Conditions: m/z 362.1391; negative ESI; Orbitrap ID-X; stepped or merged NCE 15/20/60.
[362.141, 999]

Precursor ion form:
[M+Cl]-
Neutral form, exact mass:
327.1695
Possible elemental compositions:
C9H23ClFN9O (-0.3 ppm), C17H21N5O2 (+0.5 ppm), C12H24F3N5S (-2.3 ppm), C11H27Cl2N7 (-2.4 ppm), C12H21F4N5O (+4.5 ppm); 14 CHNOPSFCl formulas within 5 ppm
Elemental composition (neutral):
C17H21N5O2
